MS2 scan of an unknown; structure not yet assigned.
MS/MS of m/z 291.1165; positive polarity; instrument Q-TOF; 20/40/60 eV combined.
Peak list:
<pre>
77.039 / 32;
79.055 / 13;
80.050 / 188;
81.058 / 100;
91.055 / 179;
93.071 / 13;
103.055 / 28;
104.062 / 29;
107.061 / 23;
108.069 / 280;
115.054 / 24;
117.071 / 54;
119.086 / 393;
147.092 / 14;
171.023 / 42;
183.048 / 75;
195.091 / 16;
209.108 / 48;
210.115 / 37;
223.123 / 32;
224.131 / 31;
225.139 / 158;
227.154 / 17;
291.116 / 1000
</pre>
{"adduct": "[M+H]+", "neutral_mass": "290.1089", "precursor_ion": "C15H19N2O2S+", "fragments": "119.086 C9H11+; 108.069 C6H8N2+; 80.050 C5H6N+", "diagnostic_ions": "77.039 = phenyl", "formula": "C15H18N2O2S", "rdbe": "8", "groups": "aniline nitrogen, sulfonamide, benzene ring, pyridine", "smiles": "Cc1ccnc(NS(=O)(=O)c2cc(C)c(C)cc2C)c1", "name": "2,4,5-trimethyl-N-(4-methylpyridin-2-yl)benzene-1-sulfonamide"}
